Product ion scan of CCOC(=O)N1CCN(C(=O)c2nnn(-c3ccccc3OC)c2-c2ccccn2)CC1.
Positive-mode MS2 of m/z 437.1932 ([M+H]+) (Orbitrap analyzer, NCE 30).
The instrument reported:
mz = [71.0602,113.0707,223.0864,225.1020,236.0579,251.0812,253.0972,256.1111,279.0878,284.1058,437.1916];
intensity = [3,13,8,3,43,100,8,6,16,6,4];
annotation = ["","C5H9N2O+","","","","","","","C15H11N4O2+","","C22H25N6O4+"]
